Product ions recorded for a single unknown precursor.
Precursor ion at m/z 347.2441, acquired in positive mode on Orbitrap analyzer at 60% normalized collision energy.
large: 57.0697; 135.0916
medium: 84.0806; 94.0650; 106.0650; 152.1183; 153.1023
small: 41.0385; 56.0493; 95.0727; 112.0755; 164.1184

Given [M+H]+, one obtains M = 347.2441 - 1.0073 = 346.2368 Da.
Candidate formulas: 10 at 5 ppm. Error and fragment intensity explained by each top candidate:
C19H30N4O2 -0.2 ppm, 100%
C12H30N10S -2.1 ppm, 95%
C16H31FN4O3 -3.5 ppm, 73%
C12H27FN10O +4.3 ppm, 100%
Tied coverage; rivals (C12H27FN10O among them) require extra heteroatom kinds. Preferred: C19H30N4O2, -0.2 ppm, RDBE 7.
Sub-formulas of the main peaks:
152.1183 C8H14N3+, loss of C11H17NO2
135.0916 C8H11N2+, loss of C11H20N2O2
106.0650 C7H8N+, loss of C12H23N3O2
84.0806 C5H10N+, loss of C14H21N3O2; tetrahydropyridinium (piperidine type)
57.0697 C4H9+, loss of C15H22N4O2; butyl cation
Annotated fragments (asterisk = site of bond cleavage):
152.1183 *NCc1cccc(N(C)C)n1
135.0916 *Cc1cccc(N(C)C)n1
84.0806 *C1CCCN(*)C1
57.0697 *C(C)(C)C
We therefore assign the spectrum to CN(C)c1cccc(CNC(=O)C2CCCN(C(=O)C(C)(C)C)C2)n1, a compound of formula C19H30N4O2.
